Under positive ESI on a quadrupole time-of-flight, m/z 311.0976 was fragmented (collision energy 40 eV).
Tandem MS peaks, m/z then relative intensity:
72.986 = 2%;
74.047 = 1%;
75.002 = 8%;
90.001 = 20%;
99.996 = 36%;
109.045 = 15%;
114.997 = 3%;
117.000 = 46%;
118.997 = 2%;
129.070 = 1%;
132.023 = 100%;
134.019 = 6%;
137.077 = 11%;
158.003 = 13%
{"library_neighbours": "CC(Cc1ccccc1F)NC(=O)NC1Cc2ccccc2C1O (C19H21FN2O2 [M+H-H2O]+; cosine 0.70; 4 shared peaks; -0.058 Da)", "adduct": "[M+H]+", "formula": "C13H15FN4O2S", "diagnostic_ions": "109.045 = fluorobenzyl", "smiles": "COc1nnc(NC(=O)NC(C)(C)c2cccc(F)c2)s1"}
